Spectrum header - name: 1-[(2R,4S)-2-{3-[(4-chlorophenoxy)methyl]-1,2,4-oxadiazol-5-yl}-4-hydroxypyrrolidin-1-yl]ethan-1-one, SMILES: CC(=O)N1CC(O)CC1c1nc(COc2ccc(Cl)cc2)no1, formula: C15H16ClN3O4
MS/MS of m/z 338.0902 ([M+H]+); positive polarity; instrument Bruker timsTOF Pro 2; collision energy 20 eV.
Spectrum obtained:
major, > 30 %: 86.0607 [C4H8NO+] 128.0712 [C6H10NO2+] | moderate, 5–30 %: 156.0666 183.0329 [C8H8ClN2O+] | minor, ≤ 5 %: 141.0111 [C7H6ClO+] 166.0069
CCS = 243.7
